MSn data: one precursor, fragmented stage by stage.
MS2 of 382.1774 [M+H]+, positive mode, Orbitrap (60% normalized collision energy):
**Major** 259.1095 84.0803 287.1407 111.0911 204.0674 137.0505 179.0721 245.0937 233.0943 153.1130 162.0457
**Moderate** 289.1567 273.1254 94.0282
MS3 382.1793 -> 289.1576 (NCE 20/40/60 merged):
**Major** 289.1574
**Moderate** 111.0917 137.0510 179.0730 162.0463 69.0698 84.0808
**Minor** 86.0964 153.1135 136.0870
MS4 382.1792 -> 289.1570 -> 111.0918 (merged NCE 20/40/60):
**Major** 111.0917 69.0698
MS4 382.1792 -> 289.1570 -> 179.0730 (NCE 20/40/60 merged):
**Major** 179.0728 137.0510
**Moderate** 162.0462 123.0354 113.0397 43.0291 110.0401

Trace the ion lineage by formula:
C19H21FN7O+ -(C5H3NO)-> C14H18FN6+
Question: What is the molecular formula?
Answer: C19H20FN7O
Question: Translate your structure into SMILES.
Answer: n1c(Nc2ccc(F)cc2)nc(NN=Cc2ccco2)nc1N1CCCCC1
